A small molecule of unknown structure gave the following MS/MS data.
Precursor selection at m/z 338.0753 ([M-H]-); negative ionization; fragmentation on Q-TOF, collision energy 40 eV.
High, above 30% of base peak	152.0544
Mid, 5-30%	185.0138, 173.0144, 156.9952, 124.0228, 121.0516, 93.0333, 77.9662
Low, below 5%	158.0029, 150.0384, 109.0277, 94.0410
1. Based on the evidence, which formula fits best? C13H17N5O2S2
2. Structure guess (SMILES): Nc1ncc(S(=O)(=O)NCCc2nc3c(s2)CCCC3)cn1
